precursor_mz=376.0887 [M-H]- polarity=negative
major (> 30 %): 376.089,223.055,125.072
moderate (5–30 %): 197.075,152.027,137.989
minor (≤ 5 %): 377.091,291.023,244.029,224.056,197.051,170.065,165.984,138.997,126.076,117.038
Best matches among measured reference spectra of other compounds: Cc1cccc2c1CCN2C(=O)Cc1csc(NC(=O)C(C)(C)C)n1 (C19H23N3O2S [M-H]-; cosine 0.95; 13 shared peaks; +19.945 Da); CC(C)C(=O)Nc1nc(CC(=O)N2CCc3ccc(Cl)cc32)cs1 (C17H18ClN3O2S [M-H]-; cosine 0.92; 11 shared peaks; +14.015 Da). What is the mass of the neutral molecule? 377.0965. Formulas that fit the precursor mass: C18H20ClN3O2S (-1.3 ppm), C16H14ClF2N7 (-2.0 ppm), C21H16ClN3O2 (+7.6 ppm), C12H20Cl2F3N5O (-9.9 ppm); 129 CHNOPSFCl formulas within 10 ppm. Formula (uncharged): C18H20ClN3O2S. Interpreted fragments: 223.055 C10H11N2O2S-, 197.075 C9H13N2OS-, 152.027 C8H7ClN-. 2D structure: CC(C)(C)C(=O)Nc1nc(CC(=O)N2CCc3c(Cl)cccc32)cs1. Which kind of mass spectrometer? Bruker timsTOF Pro 2. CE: 40 eV. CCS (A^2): 195.3.
